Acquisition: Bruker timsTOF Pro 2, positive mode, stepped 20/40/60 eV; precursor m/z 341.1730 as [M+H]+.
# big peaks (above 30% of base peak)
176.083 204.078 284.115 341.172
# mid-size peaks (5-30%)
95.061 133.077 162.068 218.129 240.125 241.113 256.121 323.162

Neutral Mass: 340.1648
Precursor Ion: C17H21N6O2+
Fragments: 284.115 C14H14N5O2+; 204.078 C10H10N3O2+; 176.083 C9H10N3O+
Formula: C17H20N6O2
Rdbe: 11
Groups: amide; lactam; imidazole; pyrimidine
Smiles: Cn1ccnc1C1C(NC(=O)c2ccncn2)CCC(=O)N1C1CC1
